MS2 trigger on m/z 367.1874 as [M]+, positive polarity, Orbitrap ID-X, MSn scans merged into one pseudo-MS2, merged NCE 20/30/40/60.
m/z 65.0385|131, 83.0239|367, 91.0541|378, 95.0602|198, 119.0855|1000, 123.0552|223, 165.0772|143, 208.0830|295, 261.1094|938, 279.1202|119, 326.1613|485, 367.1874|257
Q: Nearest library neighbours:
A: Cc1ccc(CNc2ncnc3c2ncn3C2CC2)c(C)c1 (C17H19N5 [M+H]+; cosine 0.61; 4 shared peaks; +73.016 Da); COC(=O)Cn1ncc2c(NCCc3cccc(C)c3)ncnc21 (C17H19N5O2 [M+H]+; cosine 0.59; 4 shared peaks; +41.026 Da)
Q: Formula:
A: C19H23N6O2+
Q: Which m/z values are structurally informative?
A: 91.0541 = benzyl/tropylium
Q: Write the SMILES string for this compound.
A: CC1=NNC2=[N+](C1C)C1C(=O)N(Cc3cc(C)ccc3C)C(=O)N(C)C1=N2
